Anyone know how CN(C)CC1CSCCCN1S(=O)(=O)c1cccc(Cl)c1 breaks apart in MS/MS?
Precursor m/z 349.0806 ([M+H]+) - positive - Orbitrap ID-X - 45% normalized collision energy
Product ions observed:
58.065 12 C3H8N+
61.010 21 C2H5S+
69.057 8 C4H7N+
82.065 5 C5H8N+
84.080 100 C5H10N+
85.010 5 C4H5S+
87.026 29 C4H7S+
96.080 5 C6H10N+
102.037 16 C4H8NS+
116.053 6 C5H10NS+
128.053 5 C6H10NS+
129.060 30 C6H11NS+
174.961 18 C6H4ClO2S+
218.004 14 C8H9ClNO2S+
230.004 8 C9H9ClNO2S+
304.023 12 C12H15ClNO2S2+
